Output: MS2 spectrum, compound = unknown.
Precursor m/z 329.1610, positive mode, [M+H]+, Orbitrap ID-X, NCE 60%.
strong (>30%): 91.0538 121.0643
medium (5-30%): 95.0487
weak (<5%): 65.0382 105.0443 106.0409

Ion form [M+H]+; neutral M computed as 329.1610 - 1.0073 = 328.1537.
Formula: C17H20N4O3, +0.6 ppm, RDBE 10 (one of 22 candidates at 5 ppm).
Formulas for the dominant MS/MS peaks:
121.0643 C8H9O+, loss of C9H12N4O2
95.0487 C6H7O+, loss of C11H14N4O2
91.0538 C7H7+, loss of C10H14N4O3; benzyl/tropylium
Assign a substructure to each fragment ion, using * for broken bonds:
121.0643 *Cc1cccc(OC)c1
95.0487 *Oc1cccc(*)c1
91.0538 *Cc1cccc(*)c1
Our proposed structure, COc1cccc(CNC(=O)c2cc(N3CCOCC3)ncn2)c1, matches the formula C17H20N4O3.
